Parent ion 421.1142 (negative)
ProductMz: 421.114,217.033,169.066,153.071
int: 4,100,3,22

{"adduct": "[M-H]-", "candidate_formulas": "C22H19FN4O2S (+0.5 ppm), C15H27N4O4PS2 (+0.8 ppm), C16H24FN2O8P (-9.4 ppm); 233 CHNOPSFCl formulas within 10 ppm", "formula": "C22H19FN4O2S", "fragments": "217.033 C12H9O2S-", "smiles": "Cc1c(NS(=O)(=O)c2cccc(-c3ccccc3)c2)nnn1Cc1cccc(F)c1", "instrument": "Bruker timsTOF Pro 2", "collision_energy": "20/40/60 eV combined", "ccs": "202.3"}
